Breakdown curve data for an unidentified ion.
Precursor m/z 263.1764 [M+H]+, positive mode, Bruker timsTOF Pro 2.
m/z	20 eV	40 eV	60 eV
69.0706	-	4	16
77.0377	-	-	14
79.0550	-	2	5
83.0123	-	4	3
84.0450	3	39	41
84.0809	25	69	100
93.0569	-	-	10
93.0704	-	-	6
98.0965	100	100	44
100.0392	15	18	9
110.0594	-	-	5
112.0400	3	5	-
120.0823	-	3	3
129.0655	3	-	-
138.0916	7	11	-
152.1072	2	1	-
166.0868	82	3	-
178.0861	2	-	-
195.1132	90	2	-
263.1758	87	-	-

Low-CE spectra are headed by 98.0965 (C6H12N+); high-CE spectra are headed by 84.0809 (C5H10N+).
1. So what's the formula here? C15H22N2O2
2. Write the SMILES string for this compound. O=C(C1CC(=O)N(C2CCCC2)C1)N1CC2(CC2)C1
3. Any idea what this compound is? 4-{5-azaspiro[2.3]hexane-5-carbonyl}-1-cyclopentylpyrrolidin-2-one
